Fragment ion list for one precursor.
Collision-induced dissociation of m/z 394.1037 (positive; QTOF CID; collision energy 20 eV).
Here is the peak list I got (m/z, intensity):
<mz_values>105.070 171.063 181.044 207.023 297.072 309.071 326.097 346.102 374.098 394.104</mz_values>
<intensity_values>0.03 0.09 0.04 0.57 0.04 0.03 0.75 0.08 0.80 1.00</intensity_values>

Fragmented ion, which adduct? [M+H]+
Neutral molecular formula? C18H17F2N3O3S
How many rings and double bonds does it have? 11
Detected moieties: amide; benzene ring; thiophene; pyrimidine
Propose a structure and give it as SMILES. Cc1c(C(=O)NCCc2ccc(OC(F)F)cc2)sc2ncn(C)c(=O)c12
